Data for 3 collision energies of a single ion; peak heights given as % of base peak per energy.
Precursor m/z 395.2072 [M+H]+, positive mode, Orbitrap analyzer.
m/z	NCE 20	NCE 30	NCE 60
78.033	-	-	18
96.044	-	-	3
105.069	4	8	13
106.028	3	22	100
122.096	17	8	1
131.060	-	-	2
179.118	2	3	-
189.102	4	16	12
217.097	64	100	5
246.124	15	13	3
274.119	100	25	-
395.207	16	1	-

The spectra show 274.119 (C14H16N3O3+) as the strongest signal at low energy, with 106.028 (C6H4NO+) taking its place at high energy.
{"fragments": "274.119 C14H16N3O3+; 246.124 C13H16N3O2+; 217.097 C12H13N2O2+; 189.102 C11H13N2O+; 122.096 C8H12N+; 106.028 C6H4NO+; 105.069 C8H9+; 78.033 C5H4N+", "formula": "C22H26N4O3", "smiles": "O=C(CNC(=O)C1CCCN(C(=O)c2ccncc2)C1)NCCc1ccccc1", "name": "N-(2-phenylethyl)-2-{[1-(pyridine-4-carbonyl)piperidin-3-yl]formamido}acetamide"}
